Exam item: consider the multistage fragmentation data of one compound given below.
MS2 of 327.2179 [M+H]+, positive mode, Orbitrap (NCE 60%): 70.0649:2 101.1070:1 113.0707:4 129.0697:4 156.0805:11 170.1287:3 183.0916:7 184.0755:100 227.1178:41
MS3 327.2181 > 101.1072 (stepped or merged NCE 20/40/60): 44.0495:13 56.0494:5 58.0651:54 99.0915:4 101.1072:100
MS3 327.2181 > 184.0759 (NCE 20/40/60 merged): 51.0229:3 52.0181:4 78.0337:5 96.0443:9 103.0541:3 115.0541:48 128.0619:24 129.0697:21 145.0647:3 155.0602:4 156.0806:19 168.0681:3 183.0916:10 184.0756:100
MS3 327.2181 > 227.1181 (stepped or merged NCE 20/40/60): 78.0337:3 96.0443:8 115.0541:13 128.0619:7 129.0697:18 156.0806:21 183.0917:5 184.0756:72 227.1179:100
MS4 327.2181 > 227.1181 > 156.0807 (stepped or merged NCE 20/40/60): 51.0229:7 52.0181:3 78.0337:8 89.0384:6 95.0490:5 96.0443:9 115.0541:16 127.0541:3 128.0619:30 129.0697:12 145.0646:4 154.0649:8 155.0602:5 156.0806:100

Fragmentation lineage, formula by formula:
C19H27N4O+ -(C14H14N2O)-> C5H13N2+
C19H27N4O+ -(C7H17N3)-> C12H10NO+
C19H27N4O+ -(C5H12N2)-> C14H15N2O+ -(C3H5NO)-> C11H10N+
{"formula": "C19H26N4O", "smiles": "CN1CCN(CCNC(=O)c2cc(-c3ccccc3)cn2C)CC1", "name": "1-METHYL-N-[2-(4-METHYLPIPERAZIN-1-YL)ETHYL]-4-PHENYL-1H-PYRROLE-2-CARBOXAMIDE"}
